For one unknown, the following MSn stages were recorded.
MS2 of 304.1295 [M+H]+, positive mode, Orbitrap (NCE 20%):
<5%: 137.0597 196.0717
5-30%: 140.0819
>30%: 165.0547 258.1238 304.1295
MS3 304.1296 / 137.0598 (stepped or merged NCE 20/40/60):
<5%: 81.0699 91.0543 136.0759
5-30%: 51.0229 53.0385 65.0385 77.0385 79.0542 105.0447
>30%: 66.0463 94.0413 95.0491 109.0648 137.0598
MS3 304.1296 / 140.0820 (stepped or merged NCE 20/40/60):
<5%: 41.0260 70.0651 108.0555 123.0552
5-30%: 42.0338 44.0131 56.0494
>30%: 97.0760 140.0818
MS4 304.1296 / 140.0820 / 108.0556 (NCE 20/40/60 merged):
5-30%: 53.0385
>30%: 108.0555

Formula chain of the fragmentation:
C15H18N3O4+, minus C7H9N3O2 gives C8H9O2+
C15H18N3O4+, minus C9H8O3 gives C6H10N3O+, minus CH4O gives C5H6N3+
1. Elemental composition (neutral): C15H17N3O4
2. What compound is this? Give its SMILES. C(NC(=O)c1cc(C)nn1C)(C(=O)O)c1ccc(OC)cc1
